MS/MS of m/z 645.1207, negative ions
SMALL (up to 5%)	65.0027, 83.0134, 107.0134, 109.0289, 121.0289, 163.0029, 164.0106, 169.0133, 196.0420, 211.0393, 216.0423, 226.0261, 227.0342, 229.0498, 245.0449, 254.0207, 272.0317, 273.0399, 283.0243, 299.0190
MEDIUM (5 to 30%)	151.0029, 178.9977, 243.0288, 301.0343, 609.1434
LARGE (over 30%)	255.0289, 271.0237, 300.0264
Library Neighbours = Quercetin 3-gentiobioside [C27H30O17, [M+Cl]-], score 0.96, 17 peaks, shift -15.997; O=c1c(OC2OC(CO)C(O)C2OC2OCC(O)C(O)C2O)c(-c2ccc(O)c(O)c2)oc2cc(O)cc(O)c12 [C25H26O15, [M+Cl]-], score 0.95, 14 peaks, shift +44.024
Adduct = [M+Cl]-
Candidate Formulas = C16H36Cl2N4O16 (+1.6 ppm), C31H29F6O2PS (-2.8 ppm), C20H38Cl2FN6O4PS2 (+3.0 ppm), C27H30O16 (-3.4 ppm), C35H25F3N2O3S (-4.1 ppm); 508 CHNOPSFCl formulas within 5 ppm
Formula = C27H30O16
Fragments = 609.1434 C27H29O16-, 301.0343 C15H9O7-, 272.0317 C14H8O6-, 255.0289 C14H7O5-, 151.0029 C7H3O4-
Neutral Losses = ClH (hydrogen chloride) to 609.1434
Diagnostic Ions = 151.0029 = flavonoid A-ring RDA ion (1,3A-)
Class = Flavonoids / Flavonoid glycosides
Np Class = Shikimates and Phenylpropanoids > Flavonoids > Flavonols
Smiles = CC1OC(OCC2OC(Oc3c(-c4ccc(O)c(O)c4)oc4cc(O)cc(O)c4c3=O)C(O)C(O)C2O)C(O)C(O)C1O
Name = RUTIN
Reported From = Hypericum perforatum, Styphnolobium japonicum, Vitis vinifera, Ginkgo biloba and others
Instrument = Orbitrap ID-X
Collision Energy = NCE 15/20/60 merged
